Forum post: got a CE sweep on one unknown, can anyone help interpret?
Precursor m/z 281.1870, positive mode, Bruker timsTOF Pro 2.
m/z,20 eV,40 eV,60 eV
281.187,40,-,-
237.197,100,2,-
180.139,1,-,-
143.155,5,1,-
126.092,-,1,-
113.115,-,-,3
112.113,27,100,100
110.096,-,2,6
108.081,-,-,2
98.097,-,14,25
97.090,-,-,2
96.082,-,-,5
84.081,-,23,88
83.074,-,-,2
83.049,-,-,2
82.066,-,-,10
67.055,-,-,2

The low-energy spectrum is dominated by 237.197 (C14H25N2O+), the high-energy spectrum by 112.113 (C7H14N+).
ADDUCT: [M+H]+
FRAGMENTS: 237.197 C14H25N2O+, 112.113 C7H14N+, 98.097 C6H12N+, 84.081 C5H10N+, 82.066 C5H8N+
FORMULA: C15H24N2O3
SMILES: CCN1CCCC1CN(C)C(=O)C1(C(=O)O)CC=CC1
